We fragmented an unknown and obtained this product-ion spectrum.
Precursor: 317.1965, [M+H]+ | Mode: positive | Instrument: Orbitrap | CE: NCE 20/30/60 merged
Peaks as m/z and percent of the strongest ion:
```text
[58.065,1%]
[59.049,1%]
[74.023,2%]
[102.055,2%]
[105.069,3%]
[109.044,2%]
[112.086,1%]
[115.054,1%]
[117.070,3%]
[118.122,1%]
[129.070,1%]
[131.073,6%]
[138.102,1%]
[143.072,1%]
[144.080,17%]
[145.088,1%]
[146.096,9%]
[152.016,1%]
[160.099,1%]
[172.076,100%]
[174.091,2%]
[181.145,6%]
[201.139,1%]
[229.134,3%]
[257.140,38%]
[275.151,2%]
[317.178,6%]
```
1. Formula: C17H24N4O2
2. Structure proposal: O(CCCNC(=O)c1cn(-c2ccc(C)c(C)c2)nn1)C(C)C
